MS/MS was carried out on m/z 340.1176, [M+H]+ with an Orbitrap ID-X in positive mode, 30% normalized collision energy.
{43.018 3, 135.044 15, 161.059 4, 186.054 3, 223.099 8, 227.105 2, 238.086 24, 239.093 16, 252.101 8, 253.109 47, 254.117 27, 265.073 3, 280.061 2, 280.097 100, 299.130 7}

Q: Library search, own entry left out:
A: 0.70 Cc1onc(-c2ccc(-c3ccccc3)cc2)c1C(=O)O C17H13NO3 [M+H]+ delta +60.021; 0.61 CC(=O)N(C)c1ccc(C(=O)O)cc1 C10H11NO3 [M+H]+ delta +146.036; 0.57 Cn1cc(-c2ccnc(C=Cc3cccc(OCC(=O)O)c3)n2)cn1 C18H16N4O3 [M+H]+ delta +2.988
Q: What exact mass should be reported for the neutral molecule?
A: 339.1107
Q: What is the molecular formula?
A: C19H17NO5
Q: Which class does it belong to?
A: Anisoles
Q: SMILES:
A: COc1ccc(-c2noc(CC(=O)O)c2-c2ccc(OC)cc2)cc1
Q: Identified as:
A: mofezolac
